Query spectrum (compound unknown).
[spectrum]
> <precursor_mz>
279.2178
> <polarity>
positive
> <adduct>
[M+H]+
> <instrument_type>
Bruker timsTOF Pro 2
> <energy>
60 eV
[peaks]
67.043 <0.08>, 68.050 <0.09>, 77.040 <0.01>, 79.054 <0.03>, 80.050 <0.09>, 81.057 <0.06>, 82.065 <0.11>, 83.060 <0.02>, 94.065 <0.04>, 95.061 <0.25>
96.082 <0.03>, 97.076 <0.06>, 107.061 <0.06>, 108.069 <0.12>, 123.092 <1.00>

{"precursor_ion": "C15H27N4O+", "formula": "C15H26N4O", "groups": "amide, tertiary amine, pyrazole", "smiles": "CCc1nn(C)cc1CN1CCCC(CC(N)=O)CC1"}
